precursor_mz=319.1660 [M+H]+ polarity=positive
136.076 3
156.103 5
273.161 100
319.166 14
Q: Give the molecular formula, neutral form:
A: C17H22N2O4
Q: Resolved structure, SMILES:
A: COc1ccccc1N1CCC(N2CCCCC2C(=O)O)C1=O
Q: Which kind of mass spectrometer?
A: Bruker timsTOF Pro 2
Q: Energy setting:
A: 20 eV
Q: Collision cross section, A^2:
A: 174.3
